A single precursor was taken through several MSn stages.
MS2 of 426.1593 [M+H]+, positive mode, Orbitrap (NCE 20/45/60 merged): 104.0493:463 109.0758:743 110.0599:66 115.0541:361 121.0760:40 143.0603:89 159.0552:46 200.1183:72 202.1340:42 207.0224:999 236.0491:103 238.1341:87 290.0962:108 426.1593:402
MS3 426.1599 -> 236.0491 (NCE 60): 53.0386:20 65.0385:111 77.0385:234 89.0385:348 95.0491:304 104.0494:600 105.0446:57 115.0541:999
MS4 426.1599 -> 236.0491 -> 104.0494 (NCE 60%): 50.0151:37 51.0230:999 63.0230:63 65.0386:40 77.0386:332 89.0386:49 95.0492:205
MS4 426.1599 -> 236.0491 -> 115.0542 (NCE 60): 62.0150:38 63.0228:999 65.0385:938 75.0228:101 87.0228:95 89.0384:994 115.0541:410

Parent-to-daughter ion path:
C21H24N5O3S+ -(C11H14N2O)-> C10H10N3O2S+
Question: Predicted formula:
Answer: C21H23N5O3S
Question: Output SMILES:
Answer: O=S(=O)(c1cnn(-c2ccccc2)c1)N1CCCC(C(=O)Nc2ccc(C)cn2)C1
